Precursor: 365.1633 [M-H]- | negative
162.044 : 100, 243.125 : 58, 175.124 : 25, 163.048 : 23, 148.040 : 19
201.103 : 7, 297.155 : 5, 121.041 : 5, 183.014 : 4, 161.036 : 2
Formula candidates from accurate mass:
C20H22N4O3 (+3.8 ppm), C12H26N6O5S (+5.6 ppm), C15H22F4N4O2 (+7.3 ppm), C14H27ClN4O5 (+9.8 ppm); 62 CHNOPSFCl formulas within 10 ppm
Formula:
C20H22N4O3
Fragment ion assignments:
243.125 C13H15N4O-; 201.103 C12H13N2O-; 175.124 C11H15N2-; 162.044 C8H6N2O2-; 148.040 C8H6NO2-
Identify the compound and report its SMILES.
Cc1ccccc1N1CCN(C(=O)Nc2cc(-c3ccoc3C)on2)CC1
MS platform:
Bruker timsTOF Pro 2
Collision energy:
40 eV
Collision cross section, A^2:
202.2
